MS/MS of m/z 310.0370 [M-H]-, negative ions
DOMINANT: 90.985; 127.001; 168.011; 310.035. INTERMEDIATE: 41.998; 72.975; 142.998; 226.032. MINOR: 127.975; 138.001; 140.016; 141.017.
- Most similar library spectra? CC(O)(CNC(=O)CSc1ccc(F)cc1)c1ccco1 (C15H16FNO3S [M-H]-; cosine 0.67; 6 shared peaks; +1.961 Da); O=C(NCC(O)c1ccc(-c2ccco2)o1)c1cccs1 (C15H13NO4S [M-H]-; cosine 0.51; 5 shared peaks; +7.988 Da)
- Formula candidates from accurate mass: C8H17Cl2F2N3OS (+1.7 ppm), C14H14FNO2S2 (-2.3 ppm), C16H9NO6 (+4.1 ppm); 34 CHNOPSFCl formulas within 5 ppm
- What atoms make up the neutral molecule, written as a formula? C14H14FNO2S2
- Formula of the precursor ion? C14H13FNO2S2-
- Interpreted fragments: 168.011 C7H6NO2S-; 127.001 C6H4FS-; 72.975 C2HOS-
- Determine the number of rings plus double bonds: 8
- Anyone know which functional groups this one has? amide; alcohol; thioether; benzene ring; thiophene; aryl fluoride
- SMILES: O=C(CSc1ccc(F)cc1)NCC(O)c1ccsc1
- Instrument: Orbitrap ID-X
- Which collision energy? 15% (normalized)
